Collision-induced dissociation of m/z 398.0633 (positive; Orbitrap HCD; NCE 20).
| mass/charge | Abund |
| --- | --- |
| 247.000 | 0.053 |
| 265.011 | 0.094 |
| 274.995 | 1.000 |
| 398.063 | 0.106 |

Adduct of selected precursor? [M+H]+. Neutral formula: C19H15N3O3S2. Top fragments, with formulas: 274.995 C12H7N2O2S2+, 247.000 C11H7N2OS2+. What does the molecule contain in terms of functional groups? amide, methoxy, benzene ring, thiophene, pyrimidine. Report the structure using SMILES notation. COc1ccccc1NC(=O)Cn1cnc2scc(-c3cccs3)c2c1=O.
